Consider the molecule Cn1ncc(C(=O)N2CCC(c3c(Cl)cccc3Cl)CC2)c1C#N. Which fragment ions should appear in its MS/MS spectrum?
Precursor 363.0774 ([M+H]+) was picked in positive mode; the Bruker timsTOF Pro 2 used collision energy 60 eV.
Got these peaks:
[163.032;2 [C10H8Cl+] 158.977;11 [C7H5Cl2+] 150.023;2 [C9H7Cl+] 149.016;2 [C9H6Cl+] 143.086;5 [C11H11+] 142.078;3 [C11H10+] 141.071;2 [C11H9+] 134.036;100 [C6H4N3O+] 128.063;4 [C10H8+] 115.055;4 [C9H7+] 78.035;4 [C5H4N+]]
Collision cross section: 184.3
